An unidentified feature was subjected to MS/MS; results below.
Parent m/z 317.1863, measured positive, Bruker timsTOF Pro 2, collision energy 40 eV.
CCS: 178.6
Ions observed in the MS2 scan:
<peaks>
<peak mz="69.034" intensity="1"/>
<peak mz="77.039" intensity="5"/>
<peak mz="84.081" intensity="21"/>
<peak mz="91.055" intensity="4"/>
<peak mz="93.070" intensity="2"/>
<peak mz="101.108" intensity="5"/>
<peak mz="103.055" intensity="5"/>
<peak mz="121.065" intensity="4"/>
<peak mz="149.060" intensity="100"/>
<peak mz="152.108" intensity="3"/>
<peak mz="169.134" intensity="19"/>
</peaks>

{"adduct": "[M+H]+", "formula": "C18H24N2O3", "smiles": "C1CN(C(=O)c2cc(CC)ccc2O)CCC1NC(=O)C1CC1"}
